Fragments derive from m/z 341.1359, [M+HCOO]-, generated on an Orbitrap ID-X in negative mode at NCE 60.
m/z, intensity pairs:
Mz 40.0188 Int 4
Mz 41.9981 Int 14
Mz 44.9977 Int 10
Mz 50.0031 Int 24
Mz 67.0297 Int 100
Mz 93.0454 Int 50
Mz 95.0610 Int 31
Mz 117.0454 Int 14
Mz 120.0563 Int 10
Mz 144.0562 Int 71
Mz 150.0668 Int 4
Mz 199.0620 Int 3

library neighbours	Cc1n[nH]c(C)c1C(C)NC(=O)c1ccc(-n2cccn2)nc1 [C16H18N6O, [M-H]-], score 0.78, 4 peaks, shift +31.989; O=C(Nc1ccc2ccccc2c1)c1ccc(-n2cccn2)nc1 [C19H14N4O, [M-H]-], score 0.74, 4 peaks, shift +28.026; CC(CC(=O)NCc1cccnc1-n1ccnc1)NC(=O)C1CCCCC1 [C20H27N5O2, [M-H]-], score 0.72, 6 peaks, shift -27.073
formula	C15H16N6O
rdbe	11
groups	amide; pyridine; imidazole; pyrazole
smiles	CCc1cc(C(=O)NCc2cccnc2-n2ccnc2)n[nH]1
